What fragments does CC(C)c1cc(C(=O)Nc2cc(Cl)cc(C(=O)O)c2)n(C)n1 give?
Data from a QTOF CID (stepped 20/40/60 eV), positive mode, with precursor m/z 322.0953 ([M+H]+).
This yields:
{"ions": [[83.0605,29,"C4H7N2+"],[98.9999,6],[109.0401,22,"C5H5N2O+"],[123.9952,3,"C6H3ClN+"],[125.1078,10,"C7H13N2+"],[151.0874,24,"C8H11N2O+"],[170.0013,9,"C7H5ClNO2+"],[197.9957,4,"C8H5ClNO3+"],[262.0383,9,"C12H9ClN3O2+"],[280.0486,8,"C12H11ClN3O3+"],[304.0854,7,"C15H15ClN3O2+"],[322.0960,100,"C15H17ClN3O3+"]]}
Ion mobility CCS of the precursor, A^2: 183.5
